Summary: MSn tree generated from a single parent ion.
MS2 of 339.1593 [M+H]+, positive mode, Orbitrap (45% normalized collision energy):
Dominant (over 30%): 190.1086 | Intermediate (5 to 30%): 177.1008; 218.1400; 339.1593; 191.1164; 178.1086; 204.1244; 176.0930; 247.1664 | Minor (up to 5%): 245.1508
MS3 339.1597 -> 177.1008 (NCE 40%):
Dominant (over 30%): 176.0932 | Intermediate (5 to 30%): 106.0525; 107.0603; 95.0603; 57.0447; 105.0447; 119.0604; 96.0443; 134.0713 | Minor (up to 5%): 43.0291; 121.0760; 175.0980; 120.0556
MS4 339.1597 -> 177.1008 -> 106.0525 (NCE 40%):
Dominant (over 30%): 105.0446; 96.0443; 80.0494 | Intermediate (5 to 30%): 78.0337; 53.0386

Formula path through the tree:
C14H23N6O2S+ -(C6H12NO2S)-> C8H11N5+
State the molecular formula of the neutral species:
C14H22N6O2S
Inferred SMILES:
CCS(=O)(=O)N1CCN(c2nnc(-c3cccn3C)n2C)CC1
